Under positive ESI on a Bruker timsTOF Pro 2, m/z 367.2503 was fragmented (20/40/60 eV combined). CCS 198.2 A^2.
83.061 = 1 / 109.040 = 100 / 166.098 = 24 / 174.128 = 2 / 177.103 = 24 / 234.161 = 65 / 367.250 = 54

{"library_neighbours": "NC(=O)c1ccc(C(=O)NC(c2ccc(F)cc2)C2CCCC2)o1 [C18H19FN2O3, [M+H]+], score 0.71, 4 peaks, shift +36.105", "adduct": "[M+H]+", "candidate_formulas": "C18H38O5S (-2.7 ppm), C22H30N4O (+2.9 ppm), C17H36FN2O3P (-4.7 ppm), C21H34O5 (+6.6 ppm); 26 CHNOPSFCl formulas within 10 ppm", "formula": "C22H30N4O", "fragments": "234.161 C13H20N3O+, 177.103 C10H13N2O+, 166.098 C8H12N3O+, 109.040 C5H5N2O+", "name": "1-cyclopentyl-5-methyl-N-[2-(1,2,3,4-tetrahydroisoquinolin-2-yl)propyl]-1H-pyrazole-4-carboxamide", "smiles": "Cc1c(C(=O)NCC(C)N2CCc3ccccc3C2)cnn1C1CCCC1"}
